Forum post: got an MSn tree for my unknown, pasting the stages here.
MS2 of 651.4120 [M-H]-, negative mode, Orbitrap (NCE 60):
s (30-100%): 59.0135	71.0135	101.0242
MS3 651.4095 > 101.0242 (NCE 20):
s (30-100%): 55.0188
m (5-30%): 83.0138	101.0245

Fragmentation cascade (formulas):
C36H59O10- -(C32H54O7)-> C4H5O3-
{"formula": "C36H60O10", "np_class": "Terpenoids > Triterpenoids > Hopane and Moretane triterpenoids", "smiles": "CC(O)(C(=O)O)C1CCC2(C)C1CCC1(C)C2CCC2C3(C)CCC(O)C(C)(COC4OC(CO)C(O)C(O)C4O)C3CCC21C", "name": "Fumihopaside A"}
